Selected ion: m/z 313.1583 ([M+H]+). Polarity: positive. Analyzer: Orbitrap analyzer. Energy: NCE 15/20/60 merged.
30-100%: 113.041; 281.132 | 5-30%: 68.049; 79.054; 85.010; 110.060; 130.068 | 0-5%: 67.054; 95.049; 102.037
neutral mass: 312.1508
precursor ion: C15H25N2O3S+
fragments: 281.132 C14H21N2O2S+, 130.068 C6H12NS+, 113.041 C6H9S+, 110.060 C6H8NO+, 79.054 C6H7+
neutral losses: CH4O (methanol) to 281.132
formula: C15H24N2O3S
rdbe: 5
groups: amide, methoxy, thioether
smiles: COC1(CNC(=O)CCc2c(C)noc2C)CCSCC1
name: 3-(3,5-Dimethyl-1,2-oxazol-4-yl)-N-[(4-methoxythian-4-yl)methyl]propanamide
